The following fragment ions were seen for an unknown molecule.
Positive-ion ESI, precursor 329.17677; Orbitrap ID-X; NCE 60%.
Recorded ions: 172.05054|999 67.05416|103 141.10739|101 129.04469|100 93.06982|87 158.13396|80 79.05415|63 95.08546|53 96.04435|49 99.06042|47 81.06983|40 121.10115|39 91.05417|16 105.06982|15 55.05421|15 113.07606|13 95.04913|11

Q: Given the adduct [M+H]+, what is the neutral mass? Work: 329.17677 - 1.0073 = 328.1695 Da.
A 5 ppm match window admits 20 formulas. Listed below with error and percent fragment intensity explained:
C18H21FN4O -1.4 ppm, 100%
C10H23ClF2N8 -2.2 ppm, 79%
C13H21F5N4 +2.6 ppm, 35%
C11H18F2N10 +3.3 ppm, 42%
C15H22F2N4O2 -4.8 ppm, 40%
m/z 96.04435 is explained by C18H21FN4O as C5H6NO+; no subformula of C10H23ClF2N8 matches it.
Since C18H21FN4O explains more fragment intensity than any rival, it was chosen (-1.4 ppm, RDBE 10).
Fragment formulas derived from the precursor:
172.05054 C9H6N3O+, loss of C9H16FN
158.13396 C9H17FN+, loss of C9H5N3O
141.10739 C9H14F+, loss of C9H8N4O
129.04469 C8H5N2+, loss of C10H17FN2O
93.06982 C7H9+, loss of C11H13FN4O
79.05415 C6H7+, loss of C12H15FN4O
67.05416 C5H7+, loss of C13H15FN4O
Observed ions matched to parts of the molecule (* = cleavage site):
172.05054 *C(=O)Nc1cc2ccccc2nn1
158.13396 *N1C2CCC1CC(CCF)C2
141.10739 *C1CCC(*)CC(CCF)C1
129.04469 *c1cc2ccccc2nn1
Candidate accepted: O=C(Nc1cc2ccccc2nn1)N1C2CCC1CC(CCF)C2, C18H21FN4O.
Closely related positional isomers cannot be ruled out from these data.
